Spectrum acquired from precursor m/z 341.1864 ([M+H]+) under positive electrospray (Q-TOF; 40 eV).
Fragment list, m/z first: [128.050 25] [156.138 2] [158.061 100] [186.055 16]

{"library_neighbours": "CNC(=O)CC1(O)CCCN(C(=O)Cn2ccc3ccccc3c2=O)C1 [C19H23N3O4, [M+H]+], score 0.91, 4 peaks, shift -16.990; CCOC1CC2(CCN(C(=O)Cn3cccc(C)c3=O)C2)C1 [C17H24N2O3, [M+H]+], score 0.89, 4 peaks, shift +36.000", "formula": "C20H24N2O3", "precursor_ion": "C20H25N2O3+", "rdbe": "10", "smiles": "CCOC1CC2(CCN(C(=O)Cn3ccc4ccccc4c3=O)C2)C1"}
